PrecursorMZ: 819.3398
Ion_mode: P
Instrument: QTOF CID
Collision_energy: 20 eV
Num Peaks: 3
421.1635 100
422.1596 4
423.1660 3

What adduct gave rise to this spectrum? [2M+Na]+
So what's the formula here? C24H22N4O2
Determine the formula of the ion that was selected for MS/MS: C48H44N8NaO4+
What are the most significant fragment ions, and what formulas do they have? 421.1635 C24H22N4NaO2+
